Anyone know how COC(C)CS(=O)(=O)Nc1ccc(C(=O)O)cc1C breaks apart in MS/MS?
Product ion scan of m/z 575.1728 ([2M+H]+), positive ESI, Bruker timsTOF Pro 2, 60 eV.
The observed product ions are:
m_z=79.0555 | height=0.044 | ann=C6H7+
m_z=106.0655 | height=0.065 | ann=C7H8N+
m_z=134.0608 | height=1.000 | ann=C8H8NO+
m_z=148.1124 | height=0.033
m_z=150.0579 | height=0.026
m_z=192.1039 | height=0.059
m_z=196.0073 | height=0.101 | ann=C8H6NO3S+
Collision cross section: 220.7
